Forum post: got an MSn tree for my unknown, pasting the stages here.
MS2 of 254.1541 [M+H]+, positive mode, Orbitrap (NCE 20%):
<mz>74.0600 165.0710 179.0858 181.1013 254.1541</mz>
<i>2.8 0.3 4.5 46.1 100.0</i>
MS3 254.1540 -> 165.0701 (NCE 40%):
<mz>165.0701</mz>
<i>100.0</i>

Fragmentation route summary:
C17H20NO+ -(C4H11NO)-> C13H9+
From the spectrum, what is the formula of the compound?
C17H19NO
Predicted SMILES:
CN1CCOC(c2ccccc2)c2ccccc2C1
Name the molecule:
Nefopam
